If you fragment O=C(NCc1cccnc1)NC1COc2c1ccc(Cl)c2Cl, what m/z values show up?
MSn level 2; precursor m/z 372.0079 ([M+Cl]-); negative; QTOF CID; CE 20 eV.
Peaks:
(174.9722, 11),(201.9829, 22),(293.0239, 100),(336.0304, 52),(372.0038, 36)
Ion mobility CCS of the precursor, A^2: 256.4
